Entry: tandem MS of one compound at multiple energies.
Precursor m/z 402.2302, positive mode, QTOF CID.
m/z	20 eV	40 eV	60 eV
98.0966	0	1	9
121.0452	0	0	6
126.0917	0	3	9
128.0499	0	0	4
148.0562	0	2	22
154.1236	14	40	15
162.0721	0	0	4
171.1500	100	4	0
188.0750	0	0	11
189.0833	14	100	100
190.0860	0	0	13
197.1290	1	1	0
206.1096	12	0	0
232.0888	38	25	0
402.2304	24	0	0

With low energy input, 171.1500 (C9H19N2O+) is the prominent product ion; with high energy input, 189.0833 (C11H10FN2+) is.
Ionization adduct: [M+H]+. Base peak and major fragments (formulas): 232.0888 C12H11FN3O+, 206.1096 C11H13FN3+, 189.0833 C11H10FN2+, 188.0750 C11H9FN2+, 171.1500 C9H19N2O+, 154.1236 C9H16NO+. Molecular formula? C21H28FN5O2. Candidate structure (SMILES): Cn1ccnc1C(NC(=O)NCCCN1CCCCCC1=O)c1cccc(F)c1.
